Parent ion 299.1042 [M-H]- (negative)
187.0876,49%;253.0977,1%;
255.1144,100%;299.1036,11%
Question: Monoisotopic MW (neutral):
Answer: 300.1110
Question: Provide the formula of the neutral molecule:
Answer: C16H16N2O4
Question: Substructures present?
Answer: carboxylic acid, amide, benzene ring
Question: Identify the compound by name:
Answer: 1-{[3-(4,5-dimethyl-1,3-oxazol-2-yl)phenyl]carbamoyl}cyclopropane-1-carboxylic acid
Question: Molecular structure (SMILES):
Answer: C(=O)(O)C1(C(=O)Nc2cccc(-c3nc(C)c(C)o3)c2)CC1
Question: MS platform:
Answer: Bruker timsTOF Pro 2
Question: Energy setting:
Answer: 20 eV
Question: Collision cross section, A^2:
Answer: 181.1
